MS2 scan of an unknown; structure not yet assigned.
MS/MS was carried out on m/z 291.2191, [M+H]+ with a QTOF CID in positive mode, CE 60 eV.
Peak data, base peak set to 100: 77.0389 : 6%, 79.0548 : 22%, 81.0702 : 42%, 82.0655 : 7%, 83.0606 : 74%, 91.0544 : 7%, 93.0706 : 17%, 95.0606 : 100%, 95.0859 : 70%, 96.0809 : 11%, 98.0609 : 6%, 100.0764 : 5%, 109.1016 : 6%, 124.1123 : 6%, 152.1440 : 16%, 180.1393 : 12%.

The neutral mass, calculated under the [M+H]+ assumption, is 291.2191 - 1.0073 = 290.2118 Da.
Formula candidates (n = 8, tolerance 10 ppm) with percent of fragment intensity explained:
C13H27FN4O2 +0.1 ppm, 60%
C14H31N2O2P -1.7 ppm, 60%
C16H26N4O +4.0 ppm, 100%
C13H30N4OS -7.6 ppm, 60%
C9H23FN10 +9.3 ppm, 90%
In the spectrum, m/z 152.1440 is attributed to C10H18N+ from C16H26N4O, which C9H23FN10 cannot reproduce.
Fragment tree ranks C16H26N4O first (+4.0 ppm, RDBE 6).
My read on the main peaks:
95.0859 C7H11+, loss of C9H16N4O
95.0606 C5H7N2+, loss of C11H20N2O
83.0606 C4H7N2+, loss of C12H20N2O
81.0702 C6H9+, loss of C10H18N4O
79.0548 C6H7+, loss of C10H20N4O
Which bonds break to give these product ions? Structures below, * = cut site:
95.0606 *Cc1c[nH]nc1C
83.0606 *c1c[nH]nc1C
81.0702 *C1(*)CCCCC1
79.0548 *C1(*)CCCCC1
Verdict: Cc1n[nH]cc1CNC(=O)N1CCCC2(CCCCC2)C1 (formula C16H26N4O).
